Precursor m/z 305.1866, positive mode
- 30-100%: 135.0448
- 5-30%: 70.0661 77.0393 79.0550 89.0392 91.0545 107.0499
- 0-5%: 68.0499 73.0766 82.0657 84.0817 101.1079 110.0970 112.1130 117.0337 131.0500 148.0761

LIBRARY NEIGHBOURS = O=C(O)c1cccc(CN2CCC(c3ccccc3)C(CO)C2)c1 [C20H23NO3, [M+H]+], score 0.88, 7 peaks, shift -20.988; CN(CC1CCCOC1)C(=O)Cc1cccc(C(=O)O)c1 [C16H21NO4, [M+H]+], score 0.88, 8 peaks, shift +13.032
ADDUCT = [M+H]+
NEUTRAL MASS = 304.1787
FORMULA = C17H24N2O3
SMILES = CC(C)N1CCC(N(C)C(=O)Cc2cccc(C(=O)O)c2)C1
INSTRUMENT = Bruker timsTOF Pro 2
COLLISION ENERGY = 60 eV
CCS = 169.3
